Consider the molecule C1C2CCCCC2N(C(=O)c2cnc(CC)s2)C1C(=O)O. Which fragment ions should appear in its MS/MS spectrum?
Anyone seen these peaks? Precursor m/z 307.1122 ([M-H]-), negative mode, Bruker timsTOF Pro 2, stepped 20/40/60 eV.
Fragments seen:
mz,intensity,formula
112.023,39,C5H6NS-
150.092,3,C9H12NO-
180.085,2,
208.080,100,C11H14NOS-
263.122,91,C14H19N2OS-
307.111,69,C15H19N2O3S-
Ion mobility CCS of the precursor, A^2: 176.4
